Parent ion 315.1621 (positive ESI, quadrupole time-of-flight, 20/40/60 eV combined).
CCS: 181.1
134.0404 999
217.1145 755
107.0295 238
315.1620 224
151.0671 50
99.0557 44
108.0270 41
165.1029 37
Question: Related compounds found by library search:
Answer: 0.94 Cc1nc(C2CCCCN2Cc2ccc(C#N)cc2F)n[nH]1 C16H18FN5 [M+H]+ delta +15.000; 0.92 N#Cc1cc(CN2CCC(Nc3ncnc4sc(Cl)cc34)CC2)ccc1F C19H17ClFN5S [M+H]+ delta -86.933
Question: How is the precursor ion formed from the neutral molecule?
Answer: [M+H]+
Question: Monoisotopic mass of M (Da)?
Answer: 314.1543
Question: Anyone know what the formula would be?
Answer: C17H19FN4O
Question: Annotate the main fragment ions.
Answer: 217.1145 C13H14FN2+; 165.1029 C9H13N2O+; 151.0671 C8H8FN2+; 134.0404 C8H5FN+; 107.0295 C7H4F+; 99.0557 C4H7N2O+
Question: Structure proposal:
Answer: C1(NCc2ccc(C#N)c(F)c2)CCCC1Oc1cnn(C)c1
Question: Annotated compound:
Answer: 2-fluoro-4-({[(1S,2R)-2-[(1-methyl-1H-pyrazol-4-yl)oxy]cyclopentyl]amino}methyl)benzonitrile
